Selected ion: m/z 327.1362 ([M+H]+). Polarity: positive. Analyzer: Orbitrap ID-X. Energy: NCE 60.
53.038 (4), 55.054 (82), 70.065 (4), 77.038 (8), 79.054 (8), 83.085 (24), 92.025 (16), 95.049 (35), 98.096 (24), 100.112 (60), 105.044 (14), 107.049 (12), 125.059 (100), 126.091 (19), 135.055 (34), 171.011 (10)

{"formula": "C15H22N2O4S", "fragments": "100.112 C6H14N+; 98.096 C6H12N+; 95.049 C6H7O+; 83.085 C6H11+; 55.054 C4H7+", "groups": "amide; methoxy; sulfonamide; benzene ring", "smiles": "COc1cccc(S(=O)(=O)NCC(=O)N2CCCCCC2)c1"}
